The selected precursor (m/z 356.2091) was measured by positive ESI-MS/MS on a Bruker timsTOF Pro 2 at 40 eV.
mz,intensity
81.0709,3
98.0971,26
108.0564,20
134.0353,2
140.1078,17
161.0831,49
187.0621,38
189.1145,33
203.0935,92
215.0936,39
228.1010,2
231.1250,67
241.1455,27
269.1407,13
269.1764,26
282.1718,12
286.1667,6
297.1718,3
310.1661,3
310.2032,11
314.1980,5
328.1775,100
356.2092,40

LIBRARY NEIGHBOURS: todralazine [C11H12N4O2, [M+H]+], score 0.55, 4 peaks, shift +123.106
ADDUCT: [M+H]+
FORMULA: C19H25N5O2
FRAGMENTS: 328.1775 C17H22N5O2+; 231.1250 C12H15N4O+; 215.0936 C11H11N4O+; 203.0935 C10H11N4O+; 161.0831 C8H9N4+
RDBE: 10
GROUPS: amide, pyridine
SMILES: CC(=O)NC(C(=O)Nc1ccc2nnc(C3CCC3)n2c1)C1CCCC1
